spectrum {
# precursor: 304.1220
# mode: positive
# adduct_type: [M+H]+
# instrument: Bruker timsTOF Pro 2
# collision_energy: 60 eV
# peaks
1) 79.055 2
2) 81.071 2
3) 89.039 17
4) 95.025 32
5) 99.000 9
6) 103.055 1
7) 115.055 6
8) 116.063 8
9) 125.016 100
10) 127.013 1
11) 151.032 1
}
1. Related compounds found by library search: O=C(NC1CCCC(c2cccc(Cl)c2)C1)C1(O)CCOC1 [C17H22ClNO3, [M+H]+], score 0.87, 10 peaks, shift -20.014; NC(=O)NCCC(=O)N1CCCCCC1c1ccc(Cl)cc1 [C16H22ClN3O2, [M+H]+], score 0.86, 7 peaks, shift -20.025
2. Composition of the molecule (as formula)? C16H18ClN3O
3. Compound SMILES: c1cc(Cl)cc(C(NC(=O)c2cc[nH]n2)C2CCCC2)c1
4. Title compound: N-[(3-chlorophenyl)(cyclopentyl)methyl]-1H-pyrazole-3-carboxamide
